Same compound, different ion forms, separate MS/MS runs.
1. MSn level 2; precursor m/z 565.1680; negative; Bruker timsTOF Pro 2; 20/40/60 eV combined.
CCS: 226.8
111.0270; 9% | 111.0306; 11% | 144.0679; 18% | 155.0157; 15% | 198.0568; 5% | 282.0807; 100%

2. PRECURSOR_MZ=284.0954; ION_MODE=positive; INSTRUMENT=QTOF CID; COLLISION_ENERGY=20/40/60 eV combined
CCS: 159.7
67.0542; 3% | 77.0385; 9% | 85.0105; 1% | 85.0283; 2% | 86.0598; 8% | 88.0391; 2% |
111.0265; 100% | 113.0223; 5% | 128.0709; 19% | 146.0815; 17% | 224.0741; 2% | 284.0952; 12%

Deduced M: 283.0876 from 565.1680 as [2M-H]-; 283.0881 from 284.0954 as [M+H]+.
{"formula": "C13H17NO4S", "fragments": "from the [M+H]+ precursor, 146.0815 C6H12NO3+, 128.0709 C6H10NO2+, 113.0223 C5H5O3+, 111.0265 C6H7S+, 86.0598 C4H8NO+", "name": "2-{4-[2-(thiophen-2-yl)propanoyl]morpholin-2-yl}acetic acid", "smiles": "C1CN(C(=O)C(C)c2cccs2)CC(CC(=O)O)O1"}
